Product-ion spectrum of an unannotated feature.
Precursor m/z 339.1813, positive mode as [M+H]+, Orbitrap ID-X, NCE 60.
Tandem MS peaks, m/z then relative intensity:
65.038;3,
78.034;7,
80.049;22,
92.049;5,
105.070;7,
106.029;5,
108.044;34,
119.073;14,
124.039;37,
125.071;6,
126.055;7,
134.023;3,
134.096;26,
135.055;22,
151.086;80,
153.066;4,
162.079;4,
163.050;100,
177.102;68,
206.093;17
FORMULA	C19H22N4O2
SMILES	CNC(=O)c1ccc(C(=O)N2CCN(C)CC2c2ccccc2)cn1
NAME	N-methyl-5-(4-methyl-2-phenylpiperazine-1-carbonyl)pyridine-2-carboxamide
